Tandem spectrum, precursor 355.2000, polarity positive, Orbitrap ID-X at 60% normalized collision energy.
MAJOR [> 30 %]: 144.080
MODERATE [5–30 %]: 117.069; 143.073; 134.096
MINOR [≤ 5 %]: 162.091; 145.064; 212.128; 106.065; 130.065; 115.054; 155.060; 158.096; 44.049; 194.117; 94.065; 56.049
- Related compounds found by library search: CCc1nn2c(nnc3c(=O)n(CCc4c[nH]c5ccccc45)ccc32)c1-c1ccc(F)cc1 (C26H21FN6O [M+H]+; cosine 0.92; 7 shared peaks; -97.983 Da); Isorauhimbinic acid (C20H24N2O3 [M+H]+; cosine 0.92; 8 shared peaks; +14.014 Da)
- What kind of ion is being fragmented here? [M+H]+
- What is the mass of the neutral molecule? 354.1943
- Formulas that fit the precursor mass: C16H27ClN6O (-2.2 ppm), C17H30N4S2 (+4.3 ppm), C21H26N2O3 (-4.6 ppm), C12H28FN6O3P (-4.9 ppm); 22 CHNOPSFCl formulas within 5 ppm
- Neutral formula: C21H26N2O3
- Fragmentation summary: 144.080 C10H10N+; 143.073 C10H9N+; 134.096 C9H12N+; 117.069 C9H9+
- Chemical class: Alkaloids and derivatives / Yohimbine alkaloids
- Which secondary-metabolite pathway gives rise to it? Alkaloids > Tryptophan alkaloids
- Proposed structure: COC(=O)C1C(O)CCC2CN3CCc4c([nH]c5ccccc45)C3CC21
- From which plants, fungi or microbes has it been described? Catharanthus roseus, Rauvolfia serpentina, Uncaria callophylla, Catharanthus lanceus and 34 more
